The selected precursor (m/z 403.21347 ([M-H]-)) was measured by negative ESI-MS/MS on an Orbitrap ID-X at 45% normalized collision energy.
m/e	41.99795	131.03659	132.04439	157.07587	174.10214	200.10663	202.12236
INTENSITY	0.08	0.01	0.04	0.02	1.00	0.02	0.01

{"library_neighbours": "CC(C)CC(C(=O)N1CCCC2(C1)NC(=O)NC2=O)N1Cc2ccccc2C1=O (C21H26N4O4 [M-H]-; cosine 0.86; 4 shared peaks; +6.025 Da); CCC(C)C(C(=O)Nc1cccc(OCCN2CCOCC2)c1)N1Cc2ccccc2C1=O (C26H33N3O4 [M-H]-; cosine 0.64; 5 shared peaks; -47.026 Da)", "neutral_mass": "404.2212", "formula": "C24H28N4O2", "fragments": "41.99795 CNO-", "groups": "amide; lactam; benzene ring; imidazole", "smiles": "CC(C)CC(C(=O)NCCCc1nc2ccccc2[nH]1)N1Cc2ccccc2C1=O"}
